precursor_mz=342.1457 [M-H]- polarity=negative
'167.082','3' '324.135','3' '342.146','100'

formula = C18H21N3O4
fragments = 167.082 C8H11N2O2-
rdbe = 10
smiles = C1CCCC12NC(=O)N(CC(=O)NC1c3ccccc3CC1O)C2=O
instrument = Orbitrap ID-X
collision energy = NCE 20%
